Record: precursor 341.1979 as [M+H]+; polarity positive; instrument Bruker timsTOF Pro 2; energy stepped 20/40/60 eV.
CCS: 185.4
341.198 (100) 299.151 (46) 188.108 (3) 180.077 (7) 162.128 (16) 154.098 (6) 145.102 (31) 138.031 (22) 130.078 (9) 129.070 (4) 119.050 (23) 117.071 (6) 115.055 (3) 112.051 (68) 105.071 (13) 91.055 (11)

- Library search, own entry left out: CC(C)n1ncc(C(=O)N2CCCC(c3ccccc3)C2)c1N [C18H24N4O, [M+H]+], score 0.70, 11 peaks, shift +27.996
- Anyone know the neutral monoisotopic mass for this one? 340.1899
- Candidate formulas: C19H24N4O2 (+2.1 ppm), C9H25FN10OS (-3.3 ppm), C14H25ClN8 (+4.6 ppm), C18H28O6 (+6.0 ppm); 39 CHNOPSFCl formulas within 10 ppm
- Formula: C19H24N4O2
- What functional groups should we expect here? urea; benzene ring; pyrrolidine
- Candidate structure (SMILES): Cc1ccccc1C1CCCN1C(=O)Nc1ccc(OC(C)C)nn1
